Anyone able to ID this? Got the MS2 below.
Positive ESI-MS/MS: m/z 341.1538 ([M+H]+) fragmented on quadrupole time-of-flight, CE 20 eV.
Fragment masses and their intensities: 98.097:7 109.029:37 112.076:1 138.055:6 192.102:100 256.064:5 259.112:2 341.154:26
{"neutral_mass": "340.1457", "precursor_ion": "C16H25N2O4S+", "formula": "C16H24N2O4S", "rdbe": "6", "groups": "amide, sulfonamide, piperidine, furan", "smiles": "Cc1ccoc1C(=O)N1CCC(S(=O)(=O)N2CCCCC2)CC1"}
